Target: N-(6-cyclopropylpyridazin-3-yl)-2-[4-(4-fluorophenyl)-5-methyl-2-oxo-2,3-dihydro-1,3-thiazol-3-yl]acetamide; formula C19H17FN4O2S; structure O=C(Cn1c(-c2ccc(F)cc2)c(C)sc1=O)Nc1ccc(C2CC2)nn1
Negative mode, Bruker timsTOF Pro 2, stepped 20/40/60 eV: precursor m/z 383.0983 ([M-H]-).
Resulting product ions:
Ion m/z    intensity  assignment
================================
134.042    2
134.072    7          C7H8N3-
158.041    6
160.057    13
188.053    34
202.034    2
205.035    3
208.023    18         C10H7FNOS-
222.039    40         C11H9FNOS-
339.108    7          C18H16FN4S-
383.099    100        C19H16FN4O2S-
CCS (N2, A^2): 193.5
